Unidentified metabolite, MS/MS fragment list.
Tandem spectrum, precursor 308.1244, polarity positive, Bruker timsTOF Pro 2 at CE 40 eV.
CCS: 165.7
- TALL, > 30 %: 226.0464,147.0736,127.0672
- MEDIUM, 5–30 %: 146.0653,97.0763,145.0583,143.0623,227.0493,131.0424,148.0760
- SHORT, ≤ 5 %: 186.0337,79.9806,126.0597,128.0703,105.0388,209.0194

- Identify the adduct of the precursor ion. [M+H]+
- What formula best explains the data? C12H19F2N3O2S
- Can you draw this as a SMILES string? CCC1(CNS(=O)(=O)c2c(C(F)F)c(C)nn2C)CC1
